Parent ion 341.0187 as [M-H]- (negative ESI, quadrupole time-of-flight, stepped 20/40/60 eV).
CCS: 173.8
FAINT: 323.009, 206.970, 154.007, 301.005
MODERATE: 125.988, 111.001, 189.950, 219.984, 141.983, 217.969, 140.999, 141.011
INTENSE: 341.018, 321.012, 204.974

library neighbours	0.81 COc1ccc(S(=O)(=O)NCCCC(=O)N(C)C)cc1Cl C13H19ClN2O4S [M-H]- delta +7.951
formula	C11H13ClF2N2O4S
fragments	321.012 C11H11ClFN2O4S-, 219.984 C7H7ClNO3S-, 111.001 C6H4Cl-
rdbe	5
smiles	O(C)c1ccc(S(=O)(=O)NCC(=O)NCC(F)F)cc1Cl
